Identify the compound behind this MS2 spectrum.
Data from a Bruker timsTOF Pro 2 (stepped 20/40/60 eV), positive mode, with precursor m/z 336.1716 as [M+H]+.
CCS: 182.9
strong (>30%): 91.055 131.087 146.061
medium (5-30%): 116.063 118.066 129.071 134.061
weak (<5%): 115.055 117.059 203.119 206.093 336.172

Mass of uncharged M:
335.1634
Deduce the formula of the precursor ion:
C20H22N3O2+
Write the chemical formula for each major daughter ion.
146.061 C9H8NO+; 131.087 C10H11+; 91.055 C7H7+
Formula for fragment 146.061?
C9H8NO+
Neutral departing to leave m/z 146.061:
C11H14N2O
Which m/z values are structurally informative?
91.055 = benzyl/tropylium
Neutral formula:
C20H21N3O2
Degree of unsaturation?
12
Which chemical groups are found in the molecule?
lactam, urea, benzene ring
Suggested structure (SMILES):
O=C1Cc2cc(CNC(=O)NC3CCCc4ccccc43)ccc2N1
